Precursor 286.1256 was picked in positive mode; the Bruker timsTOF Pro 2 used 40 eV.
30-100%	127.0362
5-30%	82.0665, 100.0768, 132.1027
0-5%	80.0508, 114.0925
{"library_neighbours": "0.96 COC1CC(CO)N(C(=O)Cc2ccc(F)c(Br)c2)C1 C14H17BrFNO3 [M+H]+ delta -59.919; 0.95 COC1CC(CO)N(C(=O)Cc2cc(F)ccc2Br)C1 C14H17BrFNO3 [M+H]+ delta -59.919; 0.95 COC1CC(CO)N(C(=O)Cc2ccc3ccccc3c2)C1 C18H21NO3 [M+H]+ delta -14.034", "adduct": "[M+H]+", "formula": "C14H17F2NO3", "fragments": "132.1027 C6H14NO2+, 127.0362 C7H5F2+, 100.0768 C5H10NO+, 82.0665 C5H8N+", "smiles": "COC1CC(CO)N(C(=O)Cc2c(F)cccc2F)C1", "name": "2-(2,6-difluorophenyl)-1-[(2S,4R)-2-(hydroxymethyl)-4-methoxypyrrolidin-1-yl]ethan-1-one"}
